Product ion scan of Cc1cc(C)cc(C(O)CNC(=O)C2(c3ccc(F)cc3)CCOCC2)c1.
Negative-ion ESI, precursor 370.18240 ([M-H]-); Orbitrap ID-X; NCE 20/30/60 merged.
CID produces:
mass_to_charge: [41.99806, 133.04545, 135.06102, 149.06026, 162.09194, 163.05587, 177.07149, 179.08720, 190.08669, 264.10361, 370.18180]
intensity: [22, 3, 2, 3, 4, 12, 11, 3, 28, 3, 100]
